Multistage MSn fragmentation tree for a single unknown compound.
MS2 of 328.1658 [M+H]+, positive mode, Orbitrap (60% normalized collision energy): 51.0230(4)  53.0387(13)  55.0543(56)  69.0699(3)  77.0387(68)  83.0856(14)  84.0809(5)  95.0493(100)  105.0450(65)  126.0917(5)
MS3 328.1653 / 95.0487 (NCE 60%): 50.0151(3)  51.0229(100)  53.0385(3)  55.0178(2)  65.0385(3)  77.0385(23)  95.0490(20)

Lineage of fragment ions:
C18H22N3O3+, minus C12H15N3O2 gives C6H7O+
Question: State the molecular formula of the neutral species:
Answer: C18H21N3O3
Question: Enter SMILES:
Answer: COc1cc(=O)n(-c2ccccc2)nc1C(=O)N1CCC(C)CC1
